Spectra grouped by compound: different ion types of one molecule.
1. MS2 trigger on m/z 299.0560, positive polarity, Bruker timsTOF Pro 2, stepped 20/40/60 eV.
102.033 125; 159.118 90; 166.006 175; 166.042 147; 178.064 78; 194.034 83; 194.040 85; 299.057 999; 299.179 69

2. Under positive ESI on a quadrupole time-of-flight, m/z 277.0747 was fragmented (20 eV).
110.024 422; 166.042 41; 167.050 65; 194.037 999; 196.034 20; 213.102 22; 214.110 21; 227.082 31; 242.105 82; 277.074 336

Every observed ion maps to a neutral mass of 276.0668 from 299.0560 as [M+Na]+; 276.0674 from 277.0747 as [M+H]+.
Formula: C14H13ClN2O2
Fragments: from the [M+Na]+ precursor, 166.042 C9H9ClN+, 166.006 C8H5ClNO+, 102.033 C7H4N+
Smiles: Cc1cc(C(=O)N2CCCc3cccc(Cl)c32)no1
